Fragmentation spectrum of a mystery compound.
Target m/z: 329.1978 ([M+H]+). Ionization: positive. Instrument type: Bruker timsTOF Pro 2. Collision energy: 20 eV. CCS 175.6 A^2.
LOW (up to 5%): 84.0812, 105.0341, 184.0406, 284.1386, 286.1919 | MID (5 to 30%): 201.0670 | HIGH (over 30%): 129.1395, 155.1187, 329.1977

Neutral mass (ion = [M+H]+): 329.1978 - 1.0073 = 328.1905 Da.
Against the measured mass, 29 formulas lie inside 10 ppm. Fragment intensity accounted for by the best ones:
C18H24N4O2 +1.8 ppm, 100%
C13H24F4N4O +5.8 ppm, 99%
C11H21FN10O +6.5 ppm, 100%
Equal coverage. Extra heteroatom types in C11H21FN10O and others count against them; C18H24N4O2 stands (+1.8 ppm, RDBE 9).
MS2 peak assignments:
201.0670 C11H9N2O2+, loss of C7H16N2
155.1187 C8H15N2O+, loss of C10H10N2O
129.1395 C7H17N2+, loss of C11H8N2O2
Bond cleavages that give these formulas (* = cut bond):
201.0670 *C(=O)Nc1c(C)noc1-c1ccccc1
155.1187 *C(=O)N1CCC(CN(C)C)C1
129.1395 *N1CCC(CN(C)C)C1
Assigned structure Cc1noc(-c2ccccc2)c1NC(=O)N1CCC(CN(C)C)C1; molecular formula C18H24N4O2.
